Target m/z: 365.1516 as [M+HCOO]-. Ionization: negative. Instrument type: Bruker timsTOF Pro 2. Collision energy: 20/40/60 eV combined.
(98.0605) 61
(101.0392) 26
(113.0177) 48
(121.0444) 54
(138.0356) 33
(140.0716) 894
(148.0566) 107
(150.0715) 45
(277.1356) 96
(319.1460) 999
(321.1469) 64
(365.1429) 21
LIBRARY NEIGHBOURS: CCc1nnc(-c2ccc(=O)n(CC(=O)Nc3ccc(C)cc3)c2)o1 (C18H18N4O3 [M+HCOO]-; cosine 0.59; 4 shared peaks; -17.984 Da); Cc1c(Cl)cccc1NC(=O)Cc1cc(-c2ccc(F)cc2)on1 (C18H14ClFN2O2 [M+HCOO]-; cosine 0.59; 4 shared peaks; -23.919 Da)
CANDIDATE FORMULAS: C17H21FN2O3 (-0.7 ppm), C12H24F4N2OS (-3.6 ppm), C17H24ClF3 (+4.8 ppm), C17H24N2O2S (-7.7 ppm), C14H25ClN2O4 (+9.7 ppm); 35 CHNOPSFCl formulas within 10 ppm
FORMULA: C17H21FN2O3
PRECURSOR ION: C18H22FN2O5-
FRAGMENTS: 319.1460 C17H20FN2O3-, 277.1356 C15H18FN2O2-, 148.0566 C9H7FN-, 140.0716 C7H10NO2-, 98.0605 C5H8NO-
NEUTRAL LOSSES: CH2O2 (formic acid from the adduct) to 319.1460
SMILES: CC(=O)N1CCCC(O)(C(=O)N2CCc3cc(F)ccc3C2)C1
